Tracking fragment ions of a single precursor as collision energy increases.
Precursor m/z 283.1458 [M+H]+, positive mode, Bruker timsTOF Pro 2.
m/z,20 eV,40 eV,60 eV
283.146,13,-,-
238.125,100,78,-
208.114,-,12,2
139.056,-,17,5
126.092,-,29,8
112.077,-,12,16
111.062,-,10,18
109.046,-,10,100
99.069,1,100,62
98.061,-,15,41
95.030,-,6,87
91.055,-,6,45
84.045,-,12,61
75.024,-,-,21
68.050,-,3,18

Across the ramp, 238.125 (C13H17FNO2+) is the base peak at the low end and 109.046 (C7H6F+) at the high end.
Q: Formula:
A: C14H19FN2O3
Q: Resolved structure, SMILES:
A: CC1OCCN(CCOc2ccc(F)cc2)C1C(N)=O
